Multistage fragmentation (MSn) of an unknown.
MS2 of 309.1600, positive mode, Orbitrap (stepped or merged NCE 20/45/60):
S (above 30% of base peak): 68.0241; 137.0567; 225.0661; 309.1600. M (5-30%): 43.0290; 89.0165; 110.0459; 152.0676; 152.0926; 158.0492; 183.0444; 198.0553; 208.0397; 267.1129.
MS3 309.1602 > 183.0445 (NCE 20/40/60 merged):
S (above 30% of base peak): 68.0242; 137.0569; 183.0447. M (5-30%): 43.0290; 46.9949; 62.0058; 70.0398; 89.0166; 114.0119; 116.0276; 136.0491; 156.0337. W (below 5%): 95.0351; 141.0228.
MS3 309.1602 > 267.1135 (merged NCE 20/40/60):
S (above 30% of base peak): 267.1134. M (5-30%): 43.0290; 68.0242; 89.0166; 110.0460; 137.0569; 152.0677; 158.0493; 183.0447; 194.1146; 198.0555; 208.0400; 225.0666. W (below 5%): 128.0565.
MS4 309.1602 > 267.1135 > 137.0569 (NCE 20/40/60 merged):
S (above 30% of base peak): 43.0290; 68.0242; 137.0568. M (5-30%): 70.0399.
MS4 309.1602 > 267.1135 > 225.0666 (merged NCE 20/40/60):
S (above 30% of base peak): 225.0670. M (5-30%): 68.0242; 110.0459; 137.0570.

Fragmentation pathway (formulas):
C12H21N8S+ -(C3H6)-> C9H15N8S+ -(C3H6)-> C6H9N8S+
{"adduct": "[M+H]+", "formula": "C12H20N8S", "smiles": "CSc1ncn(-c2nc(NC(C)C)nc(NC(C)C)n2)n1", "name": "6-[3-(METHYLSULFANYL)-1H-1,2,4-TRIAZOL-1-YL]-N2,N4-BIS(PROPAN-2-YL)-1,3,5-TRIAZINE-2,4-DIAMINE"}
